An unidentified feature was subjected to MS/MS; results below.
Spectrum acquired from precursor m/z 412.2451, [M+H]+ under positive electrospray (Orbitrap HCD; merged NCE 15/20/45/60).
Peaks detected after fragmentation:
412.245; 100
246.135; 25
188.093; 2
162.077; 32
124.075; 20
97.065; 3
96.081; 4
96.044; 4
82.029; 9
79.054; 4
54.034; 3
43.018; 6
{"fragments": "246.135 C12H16N5O+; 162.077 C7H8N5+; 124.075 C7H10NO+", "formula": "C21H29N7O2", "rdbe": "11", "smiles": "CC(C)c1ocnc1CN1CCN(c2ncnc3c2ncn3CC2CCCO2)CC1", "name": "9-[(oxolan-2-yl)methyl]-6-(4-{[5-(propan-2-yl)-1,3-oxazol-4-yl]methyl}piperazin-1-yl)-9H-purine"}
